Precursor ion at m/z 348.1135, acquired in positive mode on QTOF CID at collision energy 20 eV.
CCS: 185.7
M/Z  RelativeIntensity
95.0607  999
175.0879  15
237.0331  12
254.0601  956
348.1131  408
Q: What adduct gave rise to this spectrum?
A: [M+H]+
Q: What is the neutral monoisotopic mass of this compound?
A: 347.1052
Q: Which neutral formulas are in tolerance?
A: C13H22N3O4PS (-1.8 ppm), C15H17N5O3S (+2.9 ppm), C21H18NO2P (-3.7 ppm); 82 CHNOPSFCl formulas within 10 ppm
Q: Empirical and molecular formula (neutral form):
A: C15H17N5O3S
Q: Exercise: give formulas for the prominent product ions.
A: 254.0601 C10H12N3O3S+, 95.0607 C5H7N2+
Q: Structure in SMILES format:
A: COc1ccccc1-n1cc(S(=O)(=O)NC(C)c2ncc[nH]2)cn1
